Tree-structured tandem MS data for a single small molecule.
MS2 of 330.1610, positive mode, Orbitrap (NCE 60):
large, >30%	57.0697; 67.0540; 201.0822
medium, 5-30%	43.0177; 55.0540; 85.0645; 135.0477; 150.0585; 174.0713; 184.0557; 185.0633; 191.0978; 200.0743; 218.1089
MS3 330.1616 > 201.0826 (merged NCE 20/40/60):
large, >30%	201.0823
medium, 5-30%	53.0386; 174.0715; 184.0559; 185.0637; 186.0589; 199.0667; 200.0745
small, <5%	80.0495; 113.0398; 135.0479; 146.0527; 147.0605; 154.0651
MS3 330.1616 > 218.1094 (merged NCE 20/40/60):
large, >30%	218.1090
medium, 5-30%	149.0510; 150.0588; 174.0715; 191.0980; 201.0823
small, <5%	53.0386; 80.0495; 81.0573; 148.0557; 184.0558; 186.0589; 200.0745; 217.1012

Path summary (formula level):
C18H21FN3O2+ -(C6H11NO2)-> C12H10FN2+
C18H21FN3O2+ -(C6H8O2)-> C12H13FN3+
adduct	[M+H]+
formula	C18H20FN3O2
smiles	n1c(NC(=O)C2CCOCC2)c2c(n1-c1ccc(F)cc1)CCC2
